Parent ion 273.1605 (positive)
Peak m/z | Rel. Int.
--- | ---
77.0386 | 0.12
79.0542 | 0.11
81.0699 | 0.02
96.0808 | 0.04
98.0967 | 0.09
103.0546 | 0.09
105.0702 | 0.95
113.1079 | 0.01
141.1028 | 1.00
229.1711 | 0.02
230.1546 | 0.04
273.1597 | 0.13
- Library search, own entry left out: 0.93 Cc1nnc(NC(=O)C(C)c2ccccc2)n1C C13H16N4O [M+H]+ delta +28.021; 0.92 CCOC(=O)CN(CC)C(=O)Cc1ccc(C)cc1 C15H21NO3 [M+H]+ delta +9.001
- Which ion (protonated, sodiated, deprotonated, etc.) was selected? [M+H-NH3]+
- MONOISOTOPIC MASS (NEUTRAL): 289.1790
- Which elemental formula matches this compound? C16H23N3O2
- Annotation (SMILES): Cc1cccc(CC(=O)N2CCCCC2CNC(N)=O)c1
- MS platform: Bruker timsTOF Pro 2
- Which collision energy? stepped 20/40/60 eV
- Collision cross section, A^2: 161.5
